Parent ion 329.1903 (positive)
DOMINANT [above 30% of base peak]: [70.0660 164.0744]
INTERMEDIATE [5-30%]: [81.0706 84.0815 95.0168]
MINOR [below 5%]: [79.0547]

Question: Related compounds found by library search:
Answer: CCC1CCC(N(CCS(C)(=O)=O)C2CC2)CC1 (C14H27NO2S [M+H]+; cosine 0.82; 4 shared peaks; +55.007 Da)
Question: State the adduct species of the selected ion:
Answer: [M+H]+
Question: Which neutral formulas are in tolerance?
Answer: C13H29FN2O4S (-0.6 ppm), C16H28N2O3S (+2.9 ppm), C15H30ClFO4 (+4.1 ppm), C18H26F2O3 (-6.0 ppm), C16H25FN2O4 (+9.7 ppm); 33 CHNOPSFCl formulas within 10 ppm
Question: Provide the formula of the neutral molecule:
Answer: C16H28N2O3S
Question: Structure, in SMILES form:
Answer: O=S(C)(=O)CC1CCCN1C(=O)NC1CCCC(C2CC2)C1
Question: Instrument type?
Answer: Bruker timsTOF Pro 2
Question: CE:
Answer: 40 eV
Question: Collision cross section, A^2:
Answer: 183.4
